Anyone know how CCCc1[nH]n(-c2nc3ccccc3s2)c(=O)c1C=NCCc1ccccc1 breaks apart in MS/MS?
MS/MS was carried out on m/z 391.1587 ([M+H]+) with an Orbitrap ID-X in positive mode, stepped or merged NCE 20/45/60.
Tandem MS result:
strong (>30%): 391.159 [C22H23N4OS+] 270.070 [C14H12N3OS+] 105.070 [C8H9+] 201.012 [C10H5N2OS+]
medium (5-30%): 151.032
